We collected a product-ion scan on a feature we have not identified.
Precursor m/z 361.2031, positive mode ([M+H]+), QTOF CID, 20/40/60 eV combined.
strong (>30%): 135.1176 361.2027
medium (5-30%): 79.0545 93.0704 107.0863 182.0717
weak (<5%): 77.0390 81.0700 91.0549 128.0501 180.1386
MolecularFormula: C22H24N4O
Compound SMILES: N#Cc1cccc(-c2c[nH]c(CNC(=O)C34CC5CC(CC(C5)C3)C4)n2)c1
